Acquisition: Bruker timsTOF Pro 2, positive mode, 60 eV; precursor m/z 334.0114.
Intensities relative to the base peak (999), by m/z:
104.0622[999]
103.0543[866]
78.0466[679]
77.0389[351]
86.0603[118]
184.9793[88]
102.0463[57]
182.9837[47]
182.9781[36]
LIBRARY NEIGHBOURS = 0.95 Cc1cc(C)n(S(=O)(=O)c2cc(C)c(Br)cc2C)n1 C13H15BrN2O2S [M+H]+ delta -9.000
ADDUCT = [M+H]+
FORMULA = C12H16BrNO3S
FRAGMENTS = 104.0622 C8H8+; 103.0543 C8H7+; 102.0463 C8H6+; 86.0603 C4H8NO+; 77.0389 C6H5+
GROUPS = sulfonamide, benzene ring, morpholine, aryl bromide
SMILES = Cc1cc(C)c(S(=O)(=O)N2CCOCC2)cc1Br
